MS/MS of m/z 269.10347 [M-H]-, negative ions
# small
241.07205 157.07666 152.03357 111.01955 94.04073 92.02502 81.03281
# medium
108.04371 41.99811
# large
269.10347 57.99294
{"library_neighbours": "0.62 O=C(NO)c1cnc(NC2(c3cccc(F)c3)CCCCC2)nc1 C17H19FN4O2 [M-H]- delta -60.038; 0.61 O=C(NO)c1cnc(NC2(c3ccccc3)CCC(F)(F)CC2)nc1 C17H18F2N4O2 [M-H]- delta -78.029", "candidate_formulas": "C14H22OS2 (-1.7 ppm), C11H20F2O3S (+2.3 ppm), C14H14N4O2 (-3.4 ppm), C7H19FN6S2 (+4.0 ppm), C6H16ClFN8O (-4.5 ppm); 11 CHNOPSFCl formulas within 5 ppm", "formula": "C14H14N4O2", "fragments": "108.04371 C4H4N4-; 57.99294 CNO2-; 41.99811 CNO-", "groups": "amide, benzene ring, pyrimidine", "smiles": "O=C(NO)c1cnc(NC2(c3ccccc3)CC2)nc1", "instrument": "Orbitrap ID-X", "collision_energy": "stepped or merged NCE 20/30/60"}
